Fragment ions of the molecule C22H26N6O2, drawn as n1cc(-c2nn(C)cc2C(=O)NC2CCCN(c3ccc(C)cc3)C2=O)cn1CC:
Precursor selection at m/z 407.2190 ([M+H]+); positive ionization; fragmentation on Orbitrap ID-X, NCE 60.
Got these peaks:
[120.0553,7] "C6H6N3+"
[134.0704,8]
[148.0501,36] "C7H6N3O+"
[162.0657,16] "C8H8N3O+"
[175.0612,75] "C8H7N4O+"
[203.0924,100] "C10H11N4O+"
